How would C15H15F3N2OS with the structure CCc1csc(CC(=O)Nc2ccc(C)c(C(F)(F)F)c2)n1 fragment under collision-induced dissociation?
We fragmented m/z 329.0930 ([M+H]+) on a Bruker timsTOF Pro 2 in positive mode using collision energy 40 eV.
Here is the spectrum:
strong (>30%): 126.0377
medium (5-30%): 85.0106 99.0264 154.0328
weak (<5%): 86.0182 93.0574 128.0333 176.0685
